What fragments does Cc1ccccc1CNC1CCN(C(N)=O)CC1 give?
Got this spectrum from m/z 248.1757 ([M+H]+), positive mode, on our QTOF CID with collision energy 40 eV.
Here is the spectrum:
abundant (over 30%) at m/z 105.0702 [C8H9+].
less abundant (5 to 30%) at m/z 77.0389 [C6H5+] 79.0548 [C6H7+] 103.0548 [C8H7+].
